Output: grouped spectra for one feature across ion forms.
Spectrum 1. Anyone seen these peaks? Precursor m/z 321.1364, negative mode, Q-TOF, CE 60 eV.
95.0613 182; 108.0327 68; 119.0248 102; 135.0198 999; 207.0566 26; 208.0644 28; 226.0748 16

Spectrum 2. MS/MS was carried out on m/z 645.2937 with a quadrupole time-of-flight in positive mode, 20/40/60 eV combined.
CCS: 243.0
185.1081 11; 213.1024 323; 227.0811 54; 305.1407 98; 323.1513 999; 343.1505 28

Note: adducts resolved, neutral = 322.1437 from 321.1364 as [M-H]-, 322.1432 from 645.2937 as [2M+H]+.
Composition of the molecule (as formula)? C18H18N4O2
Peak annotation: from the [2M+H]+ precursor, 323.1513 C18H19N4O2+, 305.1407 C18H17N4O+, 227.0811 C13H11N2O2+, 213.1024 C13H13N2O+
Give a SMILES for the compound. Cc1cc(C)n(Cc2cccc(C(=O)Nc3cnccc3O)c2)n1
